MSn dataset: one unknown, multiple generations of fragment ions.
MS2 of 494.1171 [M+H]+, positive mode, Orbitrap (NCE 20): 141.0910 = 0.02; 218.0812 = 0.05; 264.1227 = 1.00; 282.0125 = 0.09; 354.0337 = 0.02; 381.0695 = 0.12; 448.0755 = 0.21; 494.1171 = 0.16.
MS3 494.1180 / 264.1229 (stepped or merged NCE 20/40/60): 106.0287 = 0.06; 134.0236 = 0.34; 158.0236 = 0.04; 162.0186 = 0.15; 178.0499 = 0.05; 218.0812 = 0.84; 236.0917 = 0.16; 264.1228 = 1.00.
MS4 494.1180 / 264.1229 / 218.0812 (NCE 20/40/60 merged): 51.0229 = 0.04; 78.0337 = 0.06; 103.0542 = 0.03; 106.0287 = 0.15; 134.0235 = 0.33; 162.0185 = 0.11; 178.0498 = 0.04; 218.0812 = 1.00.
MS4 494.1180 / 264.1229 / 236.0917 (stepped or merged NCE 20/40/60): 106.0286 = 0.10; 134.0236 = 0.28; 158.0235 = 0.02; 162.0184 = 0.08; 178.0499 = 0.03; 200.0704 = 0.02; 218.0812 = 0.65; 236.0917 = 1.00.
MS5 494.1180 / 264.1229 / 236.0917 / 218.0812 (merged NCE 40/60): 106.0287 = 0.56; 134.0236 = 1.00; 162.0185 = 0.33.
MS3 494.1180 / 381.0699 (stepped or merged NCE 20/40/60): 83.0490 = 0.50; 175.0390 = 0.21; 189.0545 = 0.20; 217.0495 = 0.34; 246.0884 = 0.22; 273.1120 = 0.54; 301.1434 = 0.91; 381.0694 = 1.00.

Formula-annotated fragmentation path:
C23H29BrNO6+, minus C9H11BrO2 gives C14H18NO4+, minus C2H6O gives C12H12NO3+
C23H29BrNO6+, minus C9H11BrO2 gives C14H18NO4+, minus C2H4 gives C12H14NO4+, minus H2O gives C12H12NO3+
C23H29BrNO6+, minus C5H7NO2 gives C18H22BrO4+
Formula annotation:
C23H28BrNO6
Proposed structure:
C(=O)(OCC)C1=C(N)OC2=C(C(=O)CC(C)(C)C2)C1c1cc(Br)c(OC)c(OCC)c1
